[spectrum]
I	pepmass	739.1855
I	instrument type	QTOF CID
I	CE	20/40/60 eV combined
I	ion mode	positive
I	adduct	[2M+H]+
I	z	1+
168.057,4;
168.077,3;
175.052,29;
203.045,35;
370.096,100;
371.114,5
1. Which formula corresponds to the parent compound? C19H16ClN3O3
2. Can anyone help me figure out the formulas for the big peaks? 370.096 C19H17ClN3O3+, 203.045 C10H7N2O3+, 168.057 C9H11ClN+
3. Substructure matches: amide; benzene ring; pyrimidine; aryl chloride
4. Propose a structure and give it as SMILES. O=C(Cn1c(=O)[nH]c2ccccc2c1=O)N1CCc2c(Cl)cccc2C1
